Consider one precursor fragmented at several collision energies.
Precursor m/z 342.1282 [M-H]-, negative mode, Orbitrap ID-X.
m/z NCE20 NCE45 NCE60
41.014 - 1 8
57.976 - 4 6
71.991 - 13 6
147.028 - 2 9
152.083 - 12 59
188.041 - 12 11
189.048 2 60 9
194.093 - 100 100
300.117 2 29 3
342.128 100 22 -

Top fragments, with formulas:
300.117 C16H18N3OS-; 189.048 C10H9N2S-; 188.041 C10H8N2S-
Formula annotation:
C18H21N3O2S
Can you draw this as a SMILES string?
CC(=O)N1CCC(C(=O)Nc2nc(-c3ccccc3C)cs2)CC1
